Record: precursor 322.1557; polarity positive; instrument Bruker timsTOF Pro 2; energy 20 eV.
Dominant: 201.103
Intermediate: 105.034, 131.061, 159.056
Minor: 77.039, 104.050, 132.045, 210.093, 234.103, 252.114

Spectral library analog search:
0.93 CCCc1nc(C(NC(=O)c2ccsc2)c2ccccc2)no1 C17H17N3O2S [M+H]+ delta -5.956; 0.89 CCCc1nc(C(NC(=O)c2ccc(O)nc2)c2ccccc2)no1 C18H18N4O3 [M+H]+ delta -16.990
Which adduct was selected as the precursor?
[M+H]+
Formulas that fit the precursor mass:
C14H22F3N3S (-0.7 ppm), C16H20FN3O3 (-1.4 ppm), C10H21FN7O2P (+1.8 ppm), C19H19N3O2 (+2.2 ppm), C11H23N5O4S (+4.2 ppm); 34 CHNOPSFCl formulas within 10 ppm
What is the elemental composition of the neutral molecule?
C19H19N3O2
Characteristic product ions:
105.034 = benzoyl
Enter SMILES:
CCCc1nc(C(NC(=O)c2ccccc2)c2ccccc2)no1
